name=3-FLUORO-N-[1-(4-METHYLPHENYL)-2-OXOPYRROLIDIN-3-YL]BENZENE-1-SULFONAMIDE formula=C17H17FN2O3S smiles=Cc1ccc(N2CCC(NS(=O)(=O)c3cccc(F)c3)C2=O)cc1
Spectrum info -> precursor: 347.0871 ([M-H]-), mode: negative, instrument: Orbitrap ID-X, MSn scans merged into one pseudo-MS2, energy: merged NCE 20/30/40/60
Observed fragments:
63.962 6 O2S-
75.024 47 C6H3-
95.030 100 C6H4F-
109.045 14
111.025 5
158.991 46
200.017 15
347.085 34
